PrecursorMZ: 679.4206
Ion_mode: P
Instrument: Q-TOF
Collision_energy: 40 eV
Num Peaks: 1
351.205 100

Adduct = [2M+Na]+
Neutral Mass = 328.2151
Formula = C20H28N2O2
Precursor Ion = C40H56N4NaO4+
Fragments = 351.205 C20H28N2NaO2+
Rdbe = 8
